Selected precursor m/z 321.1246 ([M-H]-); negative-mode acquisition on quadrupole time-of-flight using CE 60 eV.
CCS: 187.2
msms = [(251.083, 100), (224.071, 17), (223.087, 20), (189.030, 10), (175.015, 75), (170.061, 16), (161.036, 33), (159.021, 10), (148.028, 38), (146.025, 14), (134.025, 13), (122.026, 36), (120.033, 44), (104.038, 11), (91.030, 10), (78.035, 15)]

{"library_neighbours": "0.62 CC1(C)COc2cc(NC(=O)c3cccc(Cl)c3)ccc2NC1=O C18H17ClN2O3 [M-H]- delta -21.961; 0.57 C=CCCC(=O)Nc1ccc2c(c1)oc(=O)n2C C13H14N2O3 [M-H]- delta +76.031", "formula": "C19H18N2O3", "fragments": "251.083 C15H11N2O2-, 224.071 C14H10NO2-, 223.087 C14H11N2O-, 175.015 C8H3N2O3-, 161.036 C8H5N2O2-, 148.028 C7H4N2O2-, 120.033 C6H4N2O-, 78.035 C5H4N-", "smiles": "O=C1COc2cc(NC(=O)c3ccc(C4CCC4)cc3)ccc2N1"}
